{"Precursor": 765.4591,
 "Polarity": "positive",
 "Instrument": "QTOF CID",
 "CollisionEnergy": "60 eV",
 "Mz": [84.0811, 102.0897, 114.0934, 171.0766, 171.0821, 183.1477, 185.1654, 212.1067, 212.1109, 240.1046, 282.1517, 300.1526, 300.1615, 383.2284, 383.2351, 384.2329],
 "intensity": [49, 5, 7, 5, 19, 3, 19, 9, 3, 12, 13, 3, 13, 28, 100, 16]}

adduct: [2M+H]+
formula: C23H30N2O3
precursor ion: C46H61N4O6+
groups: amide; methoxy; tertiary amine; benzene ring; piperidine; morpholine
smiles: COc1ccc2cccc(CC(=O)N3CCC(N4CCOC(C)C4)CC3)c2c1
